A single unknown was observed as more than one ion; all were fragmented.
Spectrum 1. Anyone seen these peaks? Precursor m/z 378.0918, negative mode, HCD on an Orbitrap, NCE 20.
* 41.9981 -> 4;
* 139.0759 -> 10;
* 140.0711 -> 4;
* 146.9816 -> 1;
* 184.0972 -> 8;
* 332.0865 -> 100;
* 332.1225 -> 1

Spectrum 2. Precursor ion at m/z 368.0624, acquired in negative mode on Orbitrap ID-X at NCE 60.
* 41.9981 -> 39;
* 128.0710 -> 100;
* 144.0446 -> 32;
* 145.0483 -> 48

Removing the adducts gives 333.0936 from 378.0918 as [M+HCOO]-; 333.0930 from 368.0624 as [M+Cl]-.
Formula: C15H18ClF2NO3
Fragments: from the [M+HCOO]- precursor, 332.0865 C15H17ClF2NO3-, 184.0972 C9H14NO3-, 140.0711 C7H10NO2-, 139.0759 C8H11O2-, 41.9981 CNO-
Smiles: O=C(NC(CCO)C1CCOCC1)c1cc(F)c(F)cc1Cl
